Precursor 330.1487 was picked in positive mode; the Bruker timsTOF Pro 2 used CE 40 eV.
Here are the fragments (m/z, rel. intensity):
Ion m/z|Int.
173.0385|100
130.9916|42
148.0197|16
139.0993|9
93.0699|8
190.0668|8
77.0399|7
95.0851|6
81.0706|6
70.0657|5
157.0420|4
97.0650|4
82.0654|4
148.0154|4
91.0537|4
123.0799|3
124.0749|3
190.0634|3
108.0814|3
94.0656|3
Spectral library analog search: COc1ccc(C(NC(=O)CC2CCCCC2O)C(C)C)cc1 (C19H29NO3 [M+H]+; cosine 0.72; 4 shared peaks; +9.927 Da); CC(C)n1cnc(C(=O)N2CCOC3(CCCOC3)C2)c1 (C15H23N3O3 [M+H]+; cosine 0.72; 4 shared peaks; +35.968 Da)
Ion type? [M+H]+
From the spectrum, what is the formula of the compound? C14H23N3O4S
What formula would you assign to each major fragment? 157.0420 C6H9N2OS+, 139.0993 C8H13NO+, 130.9916 C3H3N2O2S+, 95.0851 C7H11+, 93.0699 C7H9+, 81.0706 C6H9+, 77.0399 C6H5+, 70.0657 C4H8N+
Which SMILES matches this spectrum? CC(C)n1cnc(S(=O)(=O)NC2CC(O)C23CCOCC3)c1
